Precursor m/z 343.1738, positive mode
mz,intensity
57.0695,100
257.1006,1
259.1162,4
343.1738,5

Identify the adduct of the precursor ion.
[M+H]+
Neutral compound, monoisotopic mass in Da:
342.1667
Which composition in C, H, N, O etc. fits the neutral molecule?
C16H21F3N4O
Elemental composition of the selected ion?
C16H22F3N4O+
Fragment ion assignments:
259.1162 C11H14F3N4+, 57.0695 C4H9+
Name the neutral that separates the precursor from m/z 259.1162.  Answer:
C5H8O
Which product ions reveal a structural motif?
57.0695 = butyl cation
RDBE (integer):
7
Write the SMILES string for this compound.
O=C(N1CC2CN(c3nccc(C(F)(F)F)n3)CC2C1)C(C)(C)C
Instrument:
Orbitrap ID-X
Energy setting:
NCE 30%
